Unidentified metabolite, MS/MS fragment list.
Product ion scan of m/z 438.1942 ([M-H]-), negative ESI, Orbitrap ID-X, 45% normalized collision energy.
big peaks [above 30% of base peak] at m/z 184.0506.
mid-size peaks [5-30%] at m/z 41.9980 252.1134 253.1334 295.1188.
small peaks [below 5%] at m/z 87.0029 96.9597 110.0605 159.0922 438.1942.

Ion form [M-H]-; neutral M computed as 438.1942 + 1.0073 = 439.2015.
Searched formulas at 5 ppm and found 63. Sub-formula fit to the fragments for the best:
C18H27ClFN9O +0.8 ppm, 97%
C23H26FN5O3 -1.1 ppm, 97%
C17H27FN9O2P +1.2 ppm, 97%
C14H28F2N9O3P -1.4 ppm, 97%
C26H25N5O2 +1.5 ppm, 97%
Equal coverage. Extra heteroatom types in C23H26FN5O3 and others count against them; C26H25N5O2 stands (+1.5 ppm, RDBE 17).
Diagnostic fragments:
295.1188 C16H15N4O2-, loss of C10H9N
253.1334 C16H17N2O-, loss of C10H7N3O
252.1134 C15H14N3O-, loss of C11H10N2O
184.0506 C10H6N3O-, loss of C16H18N2O
41.9980 CNO-, loss of C25H24N4O; cyanate
Which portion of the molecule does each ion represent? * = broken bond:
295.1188 *NC(=O)C1CCN(c2ncnc3c2oc2ccccc23)CC1
253.1334 *CCC(CC*)C(=O)NCCc1c[nH]c2ccccc12
252.1134 *C1CCN(c2ncnc3c2oc2ccccc23)CC1
184.0506 *N(*)c1ncnc2c1oc1ccccc12
So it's C(=O)(NCCc1c[nH]c2ccccc12)C1CCN(c2ncnc3c2oc2ccccc23)CC1, which fits C26H25N5O2.
